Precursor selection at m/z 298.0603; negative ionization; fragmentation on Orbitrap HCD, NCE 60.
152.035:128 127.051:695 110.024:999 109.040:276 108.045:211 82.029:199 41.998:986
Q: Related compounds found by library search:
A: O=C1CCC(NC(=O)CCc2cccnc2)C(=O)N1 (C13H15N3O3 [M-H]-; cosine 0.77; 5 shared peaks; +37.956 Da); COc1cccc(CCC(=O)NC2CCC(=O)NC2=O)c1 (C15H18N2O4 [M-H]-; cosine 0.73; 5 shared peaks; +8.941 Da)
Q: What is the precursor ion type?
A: [M+Cl]-
Q: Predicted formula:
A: C12H13N3O4
Q: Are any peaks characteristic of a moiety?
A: 41.998 = cyanate
Q: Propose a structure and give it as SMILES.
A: O=C1CCC(NC(=O)c2conc2C2CC2)C(=O)N1
